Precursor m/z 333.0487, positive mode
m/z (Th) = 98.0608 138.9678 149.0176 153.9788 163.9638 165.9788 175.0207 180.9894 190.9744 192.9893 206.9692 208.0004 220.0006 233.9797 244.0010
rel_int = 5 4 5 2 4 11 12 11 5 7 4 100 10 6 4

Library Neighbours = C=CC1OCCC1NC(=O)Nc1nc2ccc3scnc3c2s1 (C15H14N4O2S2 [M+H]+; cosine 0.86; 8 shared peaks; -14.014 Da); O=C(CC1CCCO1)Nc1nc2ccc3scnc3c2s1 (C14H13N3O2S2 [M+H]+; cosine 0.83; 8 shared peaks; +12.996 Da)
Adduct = [M+H]+
Formula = C14H12N4O2S2
Fragments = 244.0010 C11H6N3S2+, 233.9797 C9H4N3OS2+, 220.0006 C9H6N3S2+, 208.0004 C8H6N3S2+, 192.9893 C8H5N2S2+, 190.9744 C8H3N2S2+, 98.0608 C5H8NO+
Smiles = CN1CC(C(=O)Nc2nc3ccc4scnc4c3s2)CC1=O
Instrument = Bruker timsTOF Pro 2
Collision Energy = 60 eV
